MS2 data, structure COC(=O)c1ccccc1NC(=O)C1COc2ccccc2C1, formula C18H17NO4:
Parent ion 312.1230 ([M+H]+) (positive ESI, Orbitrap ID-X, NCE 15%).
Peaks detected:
• 280.0970  100 "C17H14NO3+"
• 152.0705  15 "C8H10NO2+"
• 133.0647  15 "C9H9O+"
• 312.1210  10
• 179.0703  5
• 120.0442  3 "C7H6NO+"
